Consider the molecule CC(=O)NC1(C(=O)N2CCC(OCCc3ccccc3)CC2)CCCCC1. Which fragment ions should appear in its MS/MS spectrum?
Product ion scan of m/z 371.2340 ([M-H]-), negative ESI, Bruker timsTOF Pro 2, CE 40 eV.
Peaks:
BIG PEAKS:
138.0914, 207.1479, 91.0548
MID-SIZE PEAKS:
166.0863, 98.0603, 267.1759
SMALL PEAKS:
82.0668
